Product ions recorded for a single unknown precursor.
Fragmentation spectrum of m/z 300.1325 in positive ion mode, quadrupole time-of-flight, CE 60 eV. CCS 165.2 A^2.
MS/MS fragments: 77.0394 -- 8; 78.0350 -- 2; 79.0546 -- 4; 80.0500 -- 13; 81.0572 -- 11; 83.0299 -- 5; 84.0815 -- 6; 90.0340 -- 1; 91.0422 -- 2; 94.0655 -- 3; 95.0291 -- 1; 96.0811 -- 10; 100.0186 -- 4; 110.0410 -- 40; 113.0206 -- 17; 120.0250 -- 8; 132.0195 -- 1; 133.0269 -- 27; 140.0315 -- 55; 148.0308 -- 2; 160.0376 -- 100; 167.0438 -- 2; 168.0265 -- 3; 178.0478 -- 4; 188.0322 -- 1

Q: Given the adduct [M+H]+, what is the neutral mass? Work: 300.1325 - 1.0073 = 299.1252 Da.
Taking C14H16F3N3O from the 33 candidates at 10 ppm (+2.3 ppm error, RDBE 7).
Main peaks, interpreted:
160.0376 C7H5F3N+, loss of C7H12N2O
100.0186 C7H2N+, loss of C7H15F3N2O
96.0811 C6H10N+, loss of C8H7F3N2O
94.0655 C6H8N+, loss of C8H9F3N2O
84.0815 C5H10N+, loss of C9H7F3N2O
81.0572 C5H7N+, loss of C9H10F3N2O
80.0500 C5H6N+, loss of C9H11F3N2O
79.0546 C6H7+, loss of C8H10F3N3O
Final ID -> NC1CC12CC(NC(=O)Cc1cccc(C(F)(F)F)n1)C2 | C14H16F3N3O
